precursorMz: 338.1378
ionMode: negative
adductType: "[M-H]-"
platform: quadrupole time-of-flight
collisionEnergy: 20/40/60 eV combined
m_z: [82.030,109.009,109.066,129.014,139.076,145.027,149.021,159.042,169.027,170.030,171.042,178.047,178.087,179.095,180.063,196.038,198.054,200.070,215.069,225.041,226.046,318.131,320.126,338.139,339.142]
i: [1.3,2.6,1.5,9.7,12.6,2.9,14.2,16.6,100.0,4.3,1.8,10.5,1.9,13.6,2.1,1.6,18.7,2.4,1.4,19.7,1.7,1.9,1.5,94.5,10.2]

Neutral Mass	339.1446
Candidate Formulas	C18H20F3NO2 (+1.4 ppm), C16H17N7O2 (+2.1 ppm), C16H25N3OS2 (+3.5 ppm); 50 CHNOPSFCl formulas within 10 ppm
Formula	C18H20F3NO2
Fragments	225.041 C11H6F3NO-; 198.054 C10H7F3N-; 169.027 C9H4F3-
Smiles	O=C(CC1CCCCC1O)NCC#Cc1ccc(C(F)(F)F)cc1
